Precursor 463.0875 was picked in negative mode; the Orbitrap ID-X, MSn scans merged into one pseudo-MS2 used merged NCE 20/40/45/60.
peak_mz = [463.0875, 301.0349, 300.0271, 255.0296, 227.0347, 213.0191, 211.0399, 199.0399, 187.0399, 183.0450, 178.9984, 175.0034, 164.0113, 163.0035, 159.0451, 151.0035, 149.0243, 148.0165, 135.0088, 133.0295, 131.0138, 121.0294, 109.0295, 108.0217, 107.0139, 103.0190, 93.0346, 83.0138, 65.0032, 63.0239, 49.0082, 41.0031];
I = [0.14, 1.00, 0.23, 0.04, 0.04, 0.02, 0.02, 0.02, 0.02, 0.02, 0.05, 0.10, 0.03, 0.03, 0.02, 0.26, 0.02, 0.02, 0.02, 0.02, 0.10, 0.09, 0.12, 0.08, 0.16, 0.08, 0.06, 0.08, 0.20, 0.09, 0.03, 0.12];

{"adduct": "[M-H]-", "formula": "C21H20O12", "fragments": "301.0349 C15H9O7-; 300.0271 C15H8O7-; 151.0035 C7H3O4-", "neutral_losses": "C6H10O5 (an anhydrohexose) to 301.0349", "smiles": "O=c1c(O)c(-c2ccc(O)c(O)c2)oc2cc(OC3OC(CO)C(O)C(O)C3O)cc(O)c12", "name": "Quercimeritrin", "reported_from": "Salix purpurea, Salix pentandroides, Salix caprea and 38 more"}
